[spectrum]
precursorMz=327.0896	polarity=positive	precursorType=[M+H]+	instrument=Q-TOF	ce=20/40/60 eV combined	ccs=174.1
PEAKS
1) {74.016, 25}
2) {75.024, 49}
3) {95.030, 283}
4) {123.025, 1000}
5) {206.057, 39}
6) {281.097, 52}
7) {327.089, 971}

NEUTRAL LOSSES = NO2 (a nitro radical) to 281.097
FORMULA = C16H11FN4O3
SMILES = O=C(Nc1ccnn1-c1ccc([N+](=O)[O-])cc1)c1ccccc1F
NAME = 2-fluoro-N-[1-(4-nitrophenyl)-1H-pyrazol-5-yl]benzamide
